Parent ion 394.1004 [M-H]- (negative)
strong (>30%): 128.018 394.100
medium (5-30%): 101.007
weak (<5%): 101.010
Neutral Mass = 395.1070
Candidate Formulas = C11H21F4N5O2S2 (+1.0 ppm), C18H22ClN3O3S (+1.6 ppm), C16H27ClNO4PS (-2.6 ppm), C24H17N3OS (-3.9 ppm), C12H24ClF2N3O5S (-4.2 ppm); 166 CHNOPSFCl formulas within 10 ppm
Formula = C18H22ClN3O3S
Smiles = c1cc(C(CNC(=O)c2scnc2COC)N2CCOCC2)ccc1Cl
Name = N-[2-(4-chlorophenyl)-2-(morpholin-4-yl)ethyl]-4-(methoxymethyl)-1,3-thiazole-5-carboxamide
Instrument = Bruker timsTOF Pro 2
Collision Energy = 20 eV
Ccs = 195.4
